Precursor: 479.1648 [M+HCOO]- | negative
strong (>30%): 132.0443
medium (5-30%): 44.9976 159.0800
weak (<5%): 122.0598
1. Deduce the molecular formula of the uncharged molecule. C25H26N2O3S
2. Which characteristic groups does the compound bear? amide, benzene ring, thiophene
3. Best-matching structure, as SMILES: O=C(Cc1ccc(NC(=O)C2(c3ccccc3)CCOCC2)cc1)NCc1cccs1
4. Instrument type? Orbitrap ID-X
5. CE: NCE 60
